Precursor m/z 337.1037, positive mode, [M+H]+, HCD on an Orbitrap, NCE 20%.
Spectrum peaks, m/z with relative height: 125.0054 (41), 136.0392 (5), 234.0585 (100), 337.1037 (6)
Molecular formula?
C16H20N2O2S2
Present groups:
amide, tertiary amine, thioether, furan, thiophene
Suggested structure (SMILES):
Cc1csc(C(=O)NCC(c2ccco2)N2CCSCC2)c1
